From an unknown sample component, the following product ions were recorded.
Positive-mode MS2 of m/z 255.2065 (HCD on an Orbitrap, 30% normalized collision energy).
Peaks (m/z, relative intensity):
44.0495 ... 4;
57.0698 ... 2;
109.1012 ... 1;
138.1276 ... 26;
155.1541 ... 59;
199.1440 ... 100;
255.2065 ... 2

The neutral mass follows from [M+H]+ as 255.2065 - 1.0073 = 254.1992 Da.
Exactly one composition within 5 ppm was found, C14H26N2O2, at -0.8 ppm and RDBE 3.
Subformula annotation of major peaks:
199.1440 C10H19N2O2+, loss of butene (C4H8)
155.1541 C9H19N2+, loss of C5H8O2 (Boc group as isobutene + CO2)
138.1276 C9H16N+, loss of C5H11NO2
44.0495 C2H6N+, loss of C12H21NO2
Product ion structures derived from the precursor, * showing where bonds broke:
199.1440 *OC(=O)NC1CCCC12CCNCC2
155.1541 *NC1CCCC12CCNCC2
138.1276 *C1CCCC12CCNCC2
Taken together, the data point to C1CC2(CCCC2NC(=O)OC(C)(C)C)CCN1 (C14H26N2O2).
